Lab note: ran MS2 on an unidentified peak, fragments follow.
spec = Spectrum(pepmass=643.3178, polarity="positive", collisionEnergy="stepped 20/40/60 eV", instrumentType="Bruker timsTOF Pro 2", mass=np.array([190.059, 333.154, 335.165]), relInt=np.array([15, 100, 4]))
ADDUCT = [2M+Na]+
FORMULA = C14H22N4O4
SMILES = COCCn1ccc(NC(=O)N2CCOC3(CCOC3)C2)n1
